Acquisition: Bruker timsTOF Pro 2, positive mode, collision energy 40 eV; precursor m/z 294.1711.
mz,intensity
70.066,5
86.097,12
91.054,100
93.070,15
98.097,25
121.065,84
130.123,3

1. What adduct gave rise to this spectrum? [M+H]+
2. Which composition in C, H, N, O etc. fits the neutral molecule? C16H23NO4
3. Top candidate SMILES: CCC(CC)(NC(=O)COc1ccccc1C)C(=O)OC
4. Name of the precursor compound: methyl 2-ethyl-2-[2-(2-methylphenoxy)acetamido]butanoate
